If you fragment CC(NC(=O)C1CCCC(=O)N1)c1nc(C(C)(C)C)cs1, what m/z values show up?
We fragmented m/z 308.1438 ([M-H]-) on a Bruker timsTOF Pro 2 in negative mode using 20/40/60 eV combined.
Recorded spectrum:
124.0232 91 C6H6NS-
125.0306 318 C6H7NS-
140.0542 557 C7H10NS-
146.0606 26
167.0818 31 C8H11N2O2-
251.1307 52
308.1445 999 C15H22N3O2S-
